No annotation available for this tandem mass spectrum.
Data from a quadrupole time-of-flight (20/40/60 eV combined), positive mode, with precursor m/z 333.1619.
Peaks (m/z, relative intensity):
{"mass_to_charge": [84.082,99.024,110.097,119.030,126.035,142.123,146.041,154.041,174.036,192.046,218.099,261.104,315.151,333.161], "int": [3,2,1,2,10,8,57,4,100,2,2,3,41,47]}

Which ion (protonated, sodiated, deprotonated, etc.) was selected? [M+H]+. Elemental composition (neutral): C18H21FN2O3. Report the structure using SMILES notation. COCC1CN(C(=O)c2cc(F)cc3cccnc23)CC(C)(C)O1.
